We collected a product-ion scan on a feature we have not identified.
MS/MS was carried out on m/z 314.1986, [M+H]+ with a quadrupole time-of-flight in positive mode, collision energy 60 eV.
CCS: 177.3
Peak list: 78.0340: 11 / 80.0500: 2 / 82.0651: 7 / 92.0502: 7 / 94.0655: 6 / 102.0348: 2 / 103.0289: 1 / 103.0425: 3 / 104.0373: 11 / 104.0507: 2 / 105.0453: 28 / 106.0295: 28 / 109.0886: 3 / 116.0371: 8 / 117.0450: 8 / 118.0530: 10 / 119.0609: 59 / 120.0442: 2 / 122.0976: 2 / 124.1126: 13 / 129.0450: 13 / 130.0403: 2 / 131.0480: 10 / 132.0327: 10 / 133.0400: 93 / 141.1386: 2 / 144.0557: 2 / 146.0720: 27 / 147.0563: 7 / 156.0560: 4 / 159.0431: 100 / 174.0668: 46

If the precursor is [M+H]+, then M = 314.1986 - 1.0073 = 313.1913 Da.
Mass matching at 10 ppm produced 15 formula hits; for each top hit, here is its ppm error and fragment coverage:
C14H24FN5O2 -0.3 ppm, 41%
C15H28N3O2P -1.9 ppm, 41%
C17H23N5O +3.4 ppm, 100%
C14H27N5OS -7.4 ppm, 37%
Fragment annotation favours C17H23N5O, with a +3.4 ppm error and RDBE of 9.
Here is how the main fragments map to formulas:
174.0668 C9H8N3O+, loss of C8H16N2
159.0431 C8H5N3O+, loss of C9H19N2
133.0400 C7H5N2O+, loss of C10H19N3
119.0609 C7H7N2+, loss of C10H17N3O
106.0295 C6H4NO+, loss of C11H20N4
Q: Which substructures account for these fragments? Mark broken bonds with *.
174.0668 *C(=O)c1c[nH]cc1-c1cnn(C)c1
159.0431 *C(=O)c1c[nH]cc1-c1cnn(*)c1
The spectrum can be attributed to N-(1-cyclopropyl-4-methylpyrrolidin-3-yl)-4-(1-methyl-1H-pyrazol-4-yl)-1H-pyrrole-3-carboxamide, C17H23N5O, CC1CN(C2CC2)CC1NC(=O)c1c[nH]cc1-c1cnn(C)c1.
